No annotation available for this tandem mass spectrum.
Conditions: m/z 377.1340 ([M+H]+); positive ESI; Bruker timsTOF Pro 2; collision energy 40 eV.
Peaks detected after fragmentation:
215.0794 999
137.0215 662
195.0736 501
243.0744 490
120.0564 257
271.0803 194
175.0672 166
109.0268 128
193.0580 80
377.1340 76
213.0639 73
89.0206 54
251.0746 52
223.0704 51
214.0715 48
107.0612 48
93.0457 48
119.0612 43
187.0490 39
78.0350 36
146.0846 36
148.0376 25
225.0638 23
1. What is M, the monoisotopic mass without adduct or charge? 376.1259
2. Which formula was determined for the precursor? C17H16F3N6O+
3. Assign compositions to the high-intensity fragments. 271.0803 C11H10F3N4O+; 215.0794 C10H10F3N2+; 213.0639 C10H8F3N2+; 193.0580 C7H8F3N2O+; 109.0268 C4H4F3+
4. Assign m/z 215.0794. C10H10F3N2+
5. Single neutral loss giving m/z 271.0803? C6H6N2
6. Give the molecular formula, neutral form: C17H15F3N6O
7. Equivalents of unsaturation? 12
8. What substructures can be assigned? pyridine, pyrrolidine, pyrimidine, trifluoromethyl
9. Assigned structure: c1nc(-c2noc(C3(C(F)(F)F)CCN(c4ccccn4)C3)n2)ncc1C
